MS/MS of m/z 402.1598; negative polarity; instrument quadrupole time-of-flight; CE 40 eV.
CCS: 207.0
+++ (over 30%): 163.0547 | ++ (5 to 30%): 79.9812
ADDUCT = [M-H]-
FORMULA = C19H25N5O3S
SMILES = Cc1c(C2CC2)nn(-c2ccccc2)c1NC(=O)N1CCC(S(N)(=O)=O)CC1
NAME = N-(3-cyclopropyl-4-methyl-1-phenyl-1H-pyrazol-5-yl)-4-sulfamoylpiperidine-1-carboxamide
